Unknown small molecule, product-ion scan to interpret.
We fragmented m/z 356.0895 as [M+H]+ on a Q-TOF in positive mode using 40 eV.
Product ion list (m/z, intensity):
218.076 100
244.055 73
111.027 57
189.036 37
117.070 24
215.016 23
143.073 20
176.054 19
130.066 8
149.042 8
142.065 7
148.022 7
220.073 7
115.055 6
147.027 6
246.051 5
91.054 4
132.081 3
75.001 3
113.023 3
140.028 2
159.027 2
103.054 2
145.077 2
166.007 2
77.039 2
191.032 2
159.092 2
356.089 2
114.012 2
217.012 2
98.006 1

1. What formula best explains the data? C18H17N3OS2
2. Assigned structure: CC(C(=O)Nc1nnc(C2(c3ccccc3)CC2)s1)c1ccsc1
3. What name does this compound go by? N-[5-(1-phenylcyclopropyl)-1,3,4-thiadiazol-2-yl]-2-(thiophen-3-yl)propanamide
